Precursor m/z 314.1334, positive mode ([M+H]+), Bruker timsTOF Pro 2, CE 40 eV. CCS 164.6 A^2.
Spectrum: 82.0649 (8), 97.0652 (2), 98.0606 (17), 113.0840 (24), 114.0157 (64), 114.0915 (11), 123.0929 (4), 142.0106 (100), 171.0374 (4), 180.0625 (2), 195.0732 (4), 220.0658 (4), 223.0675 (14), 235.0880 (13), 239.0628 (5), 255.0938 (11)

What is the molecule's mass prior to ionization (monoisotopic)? 313.1238
Formula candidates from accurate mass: C16H24ClNOS (-1.9 ppm), C12H22F2NO4P (+2.1 ppm), C13H25ClFNO2S (-5.5 ppm), C14H17F2N3O3 (+7.4 ppm); 34 CHNOPSFCl formulas within 10 ppm
State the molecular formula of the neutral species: C14H17F2N3O3
Fragmentation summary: 142.0106 C6H2F2NO+; 114.0157 C5H2F2N+; 113.0840 C6H11NO+
Please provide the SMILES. CNC(=O)C1(COC)CCCN1C(=O)c1ncc(F)cc1F
